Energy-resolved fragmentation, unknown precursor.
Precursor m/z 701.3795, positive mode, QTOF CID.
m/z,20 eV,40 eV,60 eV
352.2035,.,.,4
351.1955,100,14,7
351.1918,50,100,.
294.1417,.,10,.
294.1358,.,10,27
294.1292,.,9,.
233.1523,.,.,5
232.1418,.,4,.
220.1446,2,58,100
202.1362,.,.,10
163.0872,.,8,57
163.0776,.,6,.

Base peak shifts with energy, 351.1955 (C19H23N6O+) first, then 220.1446 (C12H18N3O+) at the top of the ramp.
{"adduct": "[2M+H]+", "fragments": "351.1955 C19H23N6O+; 351.1918 C19H23N6O+; 294.1358 C16H16N5O+; 220.1446 C12H18N3O+; 163.0872 C9H11N2O+", "formula": "C19H22N6O", "smiles": "Cn1ccnc1C1C(CNc2cccnc2C#N)CCC(=O)N1C1CC1"}
